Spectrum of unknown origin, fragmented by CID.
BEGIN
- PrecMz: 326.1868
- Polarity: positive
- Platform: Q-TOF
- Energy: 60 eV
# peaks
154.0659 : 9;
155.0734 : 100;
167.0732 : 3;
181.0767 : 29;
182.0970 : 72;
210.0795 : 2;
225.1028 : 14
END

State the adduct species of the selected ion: [M+H]+. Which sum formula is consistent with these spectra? C19H23N3O2. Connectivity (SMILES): C1(N(CCO)C(=O)NC(C)c2ccc(-c3ccncc3)cc2)CC1.
